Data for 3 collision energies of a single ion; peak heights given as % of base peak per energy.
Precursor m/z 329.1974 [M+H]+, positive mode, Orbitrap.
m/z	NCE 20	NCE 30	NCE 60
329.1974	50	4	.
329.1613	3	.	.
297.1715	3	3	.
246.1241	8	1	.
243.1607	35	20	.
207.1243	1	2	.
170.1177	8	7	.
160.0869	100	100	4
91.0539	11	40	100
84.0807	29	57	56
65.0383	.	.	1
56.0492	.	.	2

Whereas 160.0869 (C9H10N3+) is the most intense fragment under gentle conditions, 91.0539 (C7H7+) prevails under harsh ones.
{"fragments": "243.1607 C14H19N4+, 160.0869 C9H10N3+, 91.0539 C7H7+, 84.0807 C5H10N+", "formula": "C18H24N4O2", "smiles": "COCCC(=O)N1CCCCC1c1nncn1Cc1ccccc1", "name": "1-[2-(4-BENZYL-4H-1,2,4-TRIAZOL-3-YL)PIPERIDIN-1-YL]-3-METHOXYPROPAN-1-ONE"}
